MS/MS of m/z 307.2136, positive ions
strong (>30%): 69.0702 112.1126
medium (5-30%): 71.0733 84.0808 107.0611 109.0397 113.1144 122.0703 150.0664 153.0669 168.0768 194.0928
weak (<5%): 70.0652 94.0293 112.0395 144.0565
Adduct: [M+H]+
Formula: C16H26N4O2
Precursor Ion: C16H27N4O2+
Name: ethyl 2-[(1,2-dimethylpiperidin-4-yl)(methyl)amino]-4-methylpyrimidine-5-carboxylate
Smiles: CCOC(=O)c1cnc(N(C)C2CCN(C)C(C)C2)nc1C
Instrument: Bruker timsTOF Pro 2
Collision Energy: 60 eV
Ccs: 176.3
